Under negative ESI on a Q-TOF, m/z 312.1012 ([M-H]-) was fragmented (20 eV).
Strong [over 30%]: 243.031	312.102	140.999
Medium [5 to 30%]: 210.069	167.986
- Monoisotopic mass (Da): 313.1081
- what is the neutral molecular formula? C15H20ClNO4
- Peak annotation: 243.031 C10H10ClNO4-; 210.069 C11H13ClNO-; 167.986 C7H3ClNO2-
- Rings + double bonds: 6
- Deduced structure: O=C(COCCO)Nc1ccc(OC2CCCC2)c(Cl)c1
